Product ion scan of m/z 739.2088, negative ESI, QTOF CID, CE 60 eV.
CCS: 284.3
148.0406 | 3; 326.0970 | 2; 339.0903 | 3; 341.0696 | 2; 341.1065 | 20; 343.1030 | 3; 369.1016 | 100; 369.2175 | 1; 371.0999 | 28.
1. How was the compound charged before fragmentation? [2M-H]-
2. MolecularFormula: C20H19ClN2O3
3. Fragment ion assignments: 369.1016 C20H18ClN2O3-; 341.1065 C19H18ClN2O2-; 339.0903 C19H16ClN2O2-; 148.0406 C8H6NO2-
4. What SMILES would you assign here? O=C1COc2ccc(C(=O)NC(c3ccc(Cl)cc3)C3CCC3)cc2N1
